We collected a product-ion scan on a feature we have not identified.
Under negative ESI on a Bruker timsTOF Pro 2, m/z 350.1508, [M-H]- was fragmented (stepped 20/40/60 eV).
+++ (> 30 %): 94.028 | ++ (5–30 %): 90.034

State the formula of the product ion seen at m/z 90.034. C6H4N-
Which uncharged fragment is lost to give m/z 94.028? C15H16N2O2
Formula: C20H21N3O3
Which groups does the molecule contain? amide; methoxy; nitrile; benzene ring; pyridine; pyrrolidine
Candidate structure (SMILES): COC1CC(COc2cccnc2)N(C(=O)Cc2ccc(C#N)cc2)C1
